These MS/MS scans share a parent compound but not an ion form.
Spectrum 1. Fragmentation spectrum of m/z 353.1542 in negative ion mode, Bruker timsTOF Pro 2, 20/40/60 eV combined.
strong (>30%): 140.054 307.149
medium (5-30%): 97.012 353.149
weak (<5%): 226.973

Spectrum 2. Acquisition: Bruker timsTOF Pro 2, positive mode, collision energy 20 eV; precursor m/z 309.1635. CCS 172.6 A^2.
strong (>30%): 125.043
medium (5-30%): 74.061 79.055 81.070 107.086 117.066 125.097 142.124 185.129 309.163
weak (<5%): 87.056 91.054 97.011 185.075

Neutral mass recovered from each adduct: 308.1560 from 353.1542 as [M+HCOO]-, 308.1562 from 309.1635 as [M+H]+.
1. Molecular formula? C16H24N2O2S
2. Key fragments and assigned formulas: from the [M+HCOO]- precursor, 307.149 C16H23N2O2S-, 140.054 C7H10NS-, 97.012 C5H5S-
3. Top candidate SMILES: Cc1ccc(C(C)NC(=O)NC2CCOC(C3CC3)C2)s1
4. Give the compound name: 1-(2-cyclopropyloxan-4-yl)-3-[1-(5-methylthiophen-2-yl)ethyl]urea
